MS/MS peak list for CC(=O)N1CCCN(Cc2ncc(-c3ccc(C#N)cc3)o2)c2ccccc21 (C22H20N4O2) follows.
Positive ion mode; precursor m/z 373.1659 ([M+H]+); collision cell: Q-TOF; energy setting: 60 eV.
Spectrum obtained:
strong (>30%): 119.061 128.050 133.077 148.100 161.108
medium (5-30%): 130.066 146.085 147.092
